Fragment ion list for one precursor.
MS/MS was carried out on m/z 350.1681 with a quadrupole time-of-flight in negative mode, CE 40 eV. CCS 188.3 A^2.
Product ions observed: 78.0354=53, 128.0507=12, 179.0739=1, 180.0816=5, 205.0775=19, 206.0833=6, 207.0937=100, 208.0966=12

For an [M-H]- ion, the uncharged species has mass 350.1681 + 1.0073 = 351.1754 Da.
Formula: C21H22FN3O, +2.0 ppm, RDBE 12 (one of 41 candidates at 10 ppm).
Explained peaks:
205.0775 C14H9N2-, loss of C7H12FNO
128.0507 C9H6N-, loss of C12H15FN2O
78.0354 C5H4N-, loss of C16H17FN2O
This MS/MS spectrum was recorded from O=C(NCCC1(F)CCC1)c1cc2ccccc2n1Cc1ccncc1, which has the formula C21H22FN3O.
